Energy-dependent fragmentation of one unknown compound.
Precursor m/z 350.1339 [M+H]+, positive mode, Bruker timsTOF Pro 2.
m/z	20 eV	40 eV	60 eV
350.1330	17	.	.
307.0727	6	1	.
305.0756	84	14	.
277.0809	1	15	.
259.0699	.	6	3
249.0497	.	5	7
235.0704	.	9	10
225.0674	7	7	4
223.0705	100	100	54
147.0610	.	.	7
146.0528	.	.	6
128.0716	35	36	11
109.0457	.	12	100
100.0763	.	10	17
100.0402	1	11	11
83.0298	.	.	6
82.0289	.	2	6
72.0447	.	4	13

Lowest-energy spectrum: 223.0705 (C11H12FN2S+) on top. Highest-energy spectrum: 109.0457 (C7H6F+) on top.
Q: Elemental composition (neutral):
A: C17H20FN3O2S
Q: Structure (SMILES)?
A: CCNC(=O)CCC(=O)Nc1nc(C)c(Cc2ccc(F)cc2)s1
